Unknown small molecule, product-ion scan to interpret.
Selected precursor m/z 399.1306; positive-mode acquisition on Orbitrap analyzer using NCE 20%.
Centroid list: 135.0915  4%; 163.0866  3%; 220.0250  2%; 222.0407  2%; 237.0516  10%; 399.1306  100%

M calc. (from [M+H]+): 399.1306 - 1.0073 = 398.1233 Da
Of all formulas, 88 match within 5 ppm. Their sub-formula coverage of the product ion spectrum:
C12H18N10O4S 0.0 ppm, 100%
C20H22N4OS2 -0.5 ppm, 100%
C16H19FN4O7 -1.1 ppm, 100%
C12H15F5N8O2 -1.2 ppm, 100%
C20H14N8O2 -1.6 ppm, 100%
C20H22N4OS2 and C20H14N8O2 explain the fragments about equally well. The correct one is C20H22N4OS2 (-0.5 ppm, RDBE 12).
Proposed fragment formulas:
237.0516 C11H13N2S2+, loss of C9H10N2O
135.0915 C8H11N2+, loss of C12H12N2OS2
Formula C20H22N4OS2 - structure Cc1nc(-c2cc3c(s2)CCN(C(=O)C2CCc4cnn(C)c4C2)C3)cs1.
